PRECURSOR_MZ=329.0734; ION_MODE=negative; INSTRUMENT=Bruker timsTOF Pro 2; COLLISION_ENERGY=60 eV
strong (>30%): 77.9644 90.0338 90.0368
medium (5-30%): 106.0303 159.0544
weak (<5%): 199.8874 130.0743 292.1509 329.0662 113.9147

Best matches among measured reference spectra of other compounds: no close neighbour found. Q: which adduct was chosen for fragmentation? [M-H]-. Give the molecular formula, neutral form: C14H19ClN2O3S. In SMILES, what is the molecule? CC(C)C1(CNC(=O)c2ccc(S(N)(=O)=O)cc2Cl)CC1.
